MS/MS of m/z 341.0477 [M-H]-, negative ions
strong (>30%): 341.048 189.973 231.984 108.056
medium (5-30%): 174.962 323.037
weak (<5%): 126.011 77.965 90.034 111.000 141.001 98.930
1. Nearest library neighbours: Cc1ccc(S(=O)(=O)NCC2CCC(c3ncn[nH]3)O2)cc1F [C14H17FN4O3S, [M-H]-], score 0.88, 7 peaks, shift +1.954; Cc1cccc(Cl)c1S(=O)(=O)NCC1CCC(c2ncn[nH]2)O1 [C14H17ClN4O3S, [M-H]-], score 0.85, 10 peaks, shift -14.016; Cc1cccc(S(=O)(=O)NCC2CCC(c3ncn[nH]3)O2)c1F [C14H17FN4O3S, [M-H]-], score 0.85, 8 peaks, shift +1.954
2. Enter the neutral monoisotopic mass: 342.0553
3. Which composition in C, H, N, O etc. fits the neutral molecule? C13H15ClN4O3S
4. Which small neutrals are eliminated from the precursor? H2O (water) to 323.037
5. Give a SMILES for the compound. O=S(=O)(NCC1CCC(c2ncn[nH]2)O1)c1ccccc1Cl
6. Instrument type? Bruker timsTOF Pro 2
7. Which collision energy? stepped 20/40/60 eV
8. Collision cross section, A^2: 170.1
